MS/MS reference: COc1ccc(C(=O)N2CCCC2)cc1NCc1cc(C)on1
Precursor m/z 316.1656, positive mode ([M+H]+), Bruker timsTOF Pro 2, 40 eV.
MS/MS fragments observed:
[
98.060/31 "C5H8NO+"
148.040/33 "C8H6NO2+"
150.056/100 "C8H8NO2+"
159.056/29 "C9H7N2O+"
202.074/29 "C11H10N2O2+"
217.098/53 "C12H13N2O2+"
233.129/38 "C13H17N2O2+"
245.093/96 "C13H13N2O3+"
]
